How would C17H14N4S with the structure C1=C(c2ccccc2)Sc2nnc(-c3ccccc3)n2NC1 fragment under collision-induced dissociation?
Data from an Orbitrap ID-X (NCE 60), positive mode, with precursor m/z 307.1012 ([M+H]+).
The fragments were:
115.0542 100
77.0385 77
104.0494 75
130.0651 72
95.0491 52
103.0542 47
178.0434 45
162.0372 25
105.0447 24
177.0357 20
120.0682 16
121.0107 14
119.0604 12
135.0263 9
91.0542 9
146.0713 9
